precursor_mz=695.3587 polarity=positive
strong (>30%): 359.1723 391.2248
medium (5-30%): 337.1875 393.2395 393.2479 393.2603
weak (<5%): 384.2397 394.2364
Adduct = [2M+Na]+
Formula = C21H24N2O2
Fragments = 359.1723 C21H24N2NaO2+
Instrument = Bruker timsTOF Pro 2
Collision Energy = 40 eV
Ccs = 270.0
